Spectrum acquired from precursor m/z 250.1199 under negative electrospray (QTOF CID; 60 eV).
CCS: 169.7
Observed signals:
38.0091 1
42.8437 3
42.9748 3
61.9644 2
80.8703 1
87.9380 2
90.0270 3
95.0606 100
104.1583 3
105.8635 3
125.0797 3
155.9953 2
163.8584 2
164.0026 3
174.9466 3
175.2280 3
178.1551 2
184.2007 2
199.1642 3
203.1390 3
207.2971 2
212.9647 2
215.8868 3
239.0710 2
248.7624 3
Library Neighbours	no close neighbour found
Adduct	[M-H]-
Neutral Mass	251.1270
Formula	C12H17N3O3
Smiles	Cc1c(C(=O)N2CCC(C)(C(=O)O)C2)cnn1C
Name	1-(1,5-dimethyl-1H-pyrazole-4-carbonyl)-3-methylpyrrolidine-3-carboxylic acid
